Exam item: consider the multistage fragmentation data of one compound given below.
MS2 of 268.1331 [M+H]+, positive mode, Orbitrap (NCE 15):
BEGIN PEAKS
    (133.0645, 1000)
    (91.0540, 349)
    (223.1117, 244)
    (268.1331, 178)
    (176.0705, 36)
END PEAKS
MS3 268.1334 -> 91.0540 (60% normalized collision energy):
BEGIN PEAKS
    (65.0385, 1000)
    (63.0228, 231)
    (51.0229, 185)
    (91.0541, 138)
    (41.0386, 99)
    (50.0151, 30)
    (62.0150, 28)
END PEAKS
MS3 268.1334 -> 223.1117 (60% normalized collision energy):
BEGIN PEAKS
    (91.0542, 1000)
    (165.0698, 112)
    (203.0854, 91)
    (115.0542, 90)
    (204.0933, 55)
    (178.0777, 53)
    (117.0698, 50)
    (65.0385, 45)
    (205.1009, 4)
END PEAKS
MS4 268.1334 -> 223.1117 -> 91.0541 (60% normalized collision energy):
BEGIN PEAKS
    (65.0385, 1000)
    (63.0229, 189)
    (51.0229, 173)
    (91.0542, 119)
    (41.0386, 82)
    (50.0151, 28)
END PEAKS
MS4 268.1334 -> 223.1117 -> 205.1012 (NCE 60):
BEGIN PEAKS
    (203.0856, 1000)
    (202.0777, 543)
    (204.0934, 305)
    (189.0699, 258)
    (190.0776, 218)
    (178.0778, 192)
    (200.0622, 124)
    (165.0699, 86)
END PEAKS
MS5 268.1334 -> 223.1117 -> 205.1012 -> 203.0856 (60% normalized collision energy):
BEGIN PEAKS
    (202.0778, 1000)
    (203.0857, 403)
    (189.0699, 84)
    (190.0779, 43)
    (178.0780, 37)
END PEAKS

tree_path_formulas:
C17H18NO2+ -(C10H11NO2)-> C7H7+
C17H18NO2+ -(CH3NO)-> C16H15O+ -(C9H8O)-> C7H7+
C17H18NO2+ -(CH3NO)-> C16H15O+ -(H2O)-> C16H13+ -(H2)-> C16H11+
Give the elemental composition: C17H17NO2. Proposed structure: c1cccc2c1C(C(=O)NCc1ccccc1)OCC2.
